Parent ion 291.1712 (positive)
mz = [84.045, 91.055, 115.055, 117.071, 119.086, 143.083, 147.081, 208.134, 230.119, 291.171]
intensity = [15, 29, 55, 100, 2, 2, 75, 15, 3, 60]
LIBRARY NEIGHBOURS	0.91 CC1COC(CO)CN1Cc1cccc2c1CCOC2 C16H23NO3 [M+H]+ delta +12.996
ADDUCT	[M+H]+
NEUTRAL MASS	290.1630
CANDIDATE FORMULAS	C9H22N8OS (+0.7 ppm), C13H23FN2O4 (-0.9 ppm), C16H22N2O3 (+3.0 ppm); 15 CHNOPSFCl formulas within 10 ppm
FORMULA	C16H22N2O3
FRAGMENTS	208.134 C12H18NO2+, 147.081 C10H11O+, 117.071 C9H9+, 115.055 C9H7+, 91.055 C7H7+
SMILES	NC(=O)CC1CN(Cc2cccc3c2CCOC3)CCO1
INSTRUMENT	Bruker timsTOF Pro 2
COLLISION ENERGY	20/40/60 eV combined
CCS	169.8
